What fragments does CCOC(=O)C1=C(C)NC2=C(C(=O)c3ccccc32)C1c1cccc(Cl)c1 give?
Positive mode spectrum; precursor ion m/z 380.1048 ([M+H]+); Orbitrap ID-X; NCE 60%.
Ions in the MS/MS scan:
(138.994, 0.03)
(194.060, 0.16)
(196.076, 0.05)
(222.055, 0.22)
(240.066, 1.00)
(270.092, 0.04)
(271.099, 0.03)
(297.079, 0.02)
(298.087, 0.26)
(306.068, 0.04)
(317.060, 0.02)
(334.063, 0.03)
